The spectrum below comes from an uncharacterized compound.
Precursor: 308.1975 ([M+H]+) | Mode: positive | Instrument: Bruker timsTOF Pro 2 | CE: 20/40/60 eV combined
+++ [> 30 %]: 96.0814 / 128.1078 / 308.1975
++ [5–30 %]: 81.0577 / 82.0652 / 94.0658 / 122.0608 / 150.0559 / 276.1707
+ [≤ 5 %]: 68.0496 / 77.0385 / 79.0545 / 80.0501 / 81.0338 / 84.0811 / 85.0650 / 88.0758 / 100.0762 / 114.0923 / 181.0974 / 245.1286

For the [M+H]+ case the neutral comes to 308.1975 - 1.0073 = 307.1902 Da.
With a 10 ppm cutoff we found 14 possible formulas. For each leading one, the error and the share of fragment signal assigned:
C9H25N9OS -0.2 ppm, 90%
C16H25N3O3 +2.1 ppm, 99%
C10H26N7O2P +5.4 ppm, 87%
Record: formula C16H25N3O3; mass accuracy +2.1 ppm; RDBE 6; chosen by fragment support.
Here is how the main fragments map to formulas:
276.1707 C15H22N3O2+, loss of methanol (CH4O)
150.0559 C8H8NO2+, loss of C8H18N2O
128.1078 C7H14NO+, loss of C9H12N2O2
122.0608 C7H8NO+, loss of C9H18N2O2
96.0814 C6H10N+, loss of C10H16N2O3
94.0658 C6H8N+, loss of C10H18N2O3
82.0652 C5H8N+, loss of C11H18N2O3
Match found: C16H25N3O3 / COc1cc(C(=O)N(C)CC2CC(OC)CN2C)cc(C)n1
